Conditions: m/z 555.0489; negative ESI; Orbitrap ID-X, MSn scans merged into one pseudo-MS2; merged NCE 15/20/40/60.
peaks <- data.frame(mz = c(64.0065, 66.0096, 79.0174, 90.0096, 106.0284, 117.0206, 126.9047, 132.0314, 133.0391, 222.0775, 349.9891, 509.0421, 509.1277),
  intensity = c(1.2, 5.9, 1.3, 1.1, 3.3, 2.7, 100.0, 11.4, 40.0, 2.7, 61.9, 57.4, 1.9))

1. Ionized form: [M+HCOO]-
2. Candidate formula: C18H19IN6O4
3. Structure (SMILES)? n1cnc2c(ncn2C2OC(C(=O)NC)C(O)C2O)c1NCc1cccc(I)c1
4. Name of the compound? Ib-meca
